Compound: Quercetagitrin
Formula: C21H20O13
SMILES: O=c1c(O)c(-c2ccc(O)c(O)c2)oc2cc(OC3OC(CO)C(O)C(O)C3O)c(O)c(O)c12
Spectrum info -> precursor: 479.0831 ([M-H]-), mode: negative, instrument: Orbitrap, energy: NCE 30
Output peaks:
peak_mz  intensity  label
316.021  13  C15H8O8-
317.029  100  C15H9O8-
479.082  4  C21H19O13-
